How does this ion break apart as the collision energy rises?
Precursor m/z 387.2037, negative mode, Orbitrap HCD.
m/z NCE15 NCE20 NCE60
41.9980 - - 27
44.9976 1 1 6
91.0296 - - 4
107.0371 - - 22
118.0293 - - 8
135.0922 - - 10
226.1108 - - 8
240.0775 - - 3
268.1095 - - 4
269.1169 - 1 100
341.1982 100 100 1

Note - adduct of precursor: [M+HCOO]-
Fragment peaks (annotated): 341.1982 C19H25N4O2-, 135.0922 C8H11N2-, 41.9980 CNO-
Deduce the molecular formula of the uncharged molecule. C19H26N4O2
Identify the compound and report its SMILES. CN(C)CCOc1ccc(NC(=O)c2n[nH]c3c2CCCCC3)cc1
